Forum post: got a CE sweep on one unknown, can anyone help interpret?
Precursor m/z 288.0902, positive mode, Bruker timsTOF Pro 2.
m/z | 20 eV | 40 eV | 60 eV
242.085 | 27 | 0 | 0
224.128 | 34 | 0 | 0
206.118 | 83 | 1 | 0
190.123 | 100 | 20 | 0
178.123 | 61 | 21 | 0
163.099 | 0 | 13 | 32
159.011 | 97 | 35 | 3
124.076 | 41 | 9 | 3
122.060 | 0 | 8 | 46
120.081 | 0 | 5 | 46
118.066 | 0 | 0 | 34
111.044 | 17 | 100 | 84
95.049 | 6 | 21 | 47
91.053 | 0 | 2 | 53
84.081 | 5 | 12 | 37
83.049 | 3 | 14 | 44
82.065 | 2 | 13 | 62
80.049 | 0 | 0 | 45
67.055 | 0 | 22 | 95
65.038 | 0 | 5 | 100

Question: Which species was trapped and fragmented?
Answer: [M+H]+
Question: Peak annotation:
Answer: 242.085 C11H16NO3S+, 159.011 C6H7O3S+, 111.044 C6H7O2+, 95.049 C6H7O+, 84.081 C5H10N+, 83.049 C5H7O+, 82.065 C5H8N+, 80.049 C5H6N+
Question: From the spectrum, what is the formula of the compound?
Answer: C12H17NO5S
Question: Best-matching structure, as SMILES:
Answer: Cc1cc(S(=O)(=O)N2CC(C)C(C(=O)O)C2)c(C)o1
Question: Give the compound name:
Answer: rac-(3R,4R)-1-[(2,5-dimethylfuran-3-yl)sulfonyl]-4-methylpyrrolidine-3-carboxylic acid
